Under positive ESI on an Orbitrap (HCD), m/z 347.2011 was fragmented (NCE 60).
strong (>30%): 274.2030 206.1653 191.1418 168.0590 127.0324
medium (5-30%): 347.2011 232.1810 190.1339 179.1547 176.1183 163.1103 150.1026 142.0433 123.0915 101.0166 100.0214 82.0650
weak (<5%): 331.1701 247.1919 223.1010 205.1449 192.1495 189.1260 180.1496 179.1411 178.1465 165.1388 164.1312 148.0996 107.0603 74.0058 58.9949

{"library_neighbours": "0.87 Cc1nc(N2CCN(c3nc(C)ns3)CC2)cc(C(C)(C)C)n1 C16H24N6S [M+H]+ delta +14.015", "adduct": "[M+H]+", "neutral_mass": "346.1940", "formula": "C17H26N6S", "precursor_ion": "C17H27N6S+", "fragments": "206.1653 C12H20N3+, 191.1418 C11H17N3+, 190.1339 C11H16N3+, 176.1183 C10H14N3+, 168.0590 C7H10N3S+, 163.1103 C9H13N3+, 142.0433 C5H8N3S+, 127.0324 C5H7N2S+", "smiles": "Cc1nsc(N2CCN(c3nc(C(C)(C)C)nc(C)c3C)CC2)n1", "name": "2-tert-butyl-4,5-dimethyl-6-[4-(3-methyl-1,2,4-thiadiazol-5-yl)piperazin-1-yl]pyrimidine"}
